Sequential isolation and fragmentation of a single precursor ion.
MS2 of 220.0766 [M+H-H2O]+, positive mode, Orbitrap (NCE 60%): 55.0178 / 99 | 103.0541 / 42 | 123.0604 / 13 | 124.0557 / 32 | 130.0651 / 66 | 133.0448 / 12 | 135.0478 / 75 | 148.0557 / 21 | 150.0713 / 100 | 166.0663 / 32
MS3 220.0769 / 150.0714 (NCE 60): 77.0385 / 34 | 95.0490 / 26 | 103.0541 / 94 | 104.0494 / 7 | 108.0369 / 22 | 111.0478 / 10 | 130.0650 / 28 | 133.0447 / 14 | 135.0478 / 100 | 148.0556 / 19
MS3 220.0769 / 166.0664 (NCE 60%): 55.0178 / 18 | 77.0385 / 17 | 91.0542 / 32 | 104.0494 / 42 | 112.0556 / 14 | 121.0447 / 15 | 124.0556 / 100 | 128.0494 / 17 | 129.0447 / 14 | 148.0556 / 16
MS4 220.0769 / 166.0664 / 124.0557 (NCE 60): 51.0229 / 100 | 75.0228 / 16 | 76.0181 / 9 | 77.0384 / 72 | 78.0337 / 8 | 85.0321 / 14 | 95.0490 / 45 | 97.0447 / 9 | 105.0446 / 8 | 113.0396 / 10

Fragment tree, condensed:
C12H11FNO2+, minus C3H2O2 gives C9H9FN+
C12H11FNO2+, minus C3H2O gives C9H9FNO+, minus C2H2O gives C7H7FN+
- What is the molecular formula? C12H12FNO3
- Structure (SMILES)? Fc1ccc2c(c1)CCC(=O)N2CCC(=O)O
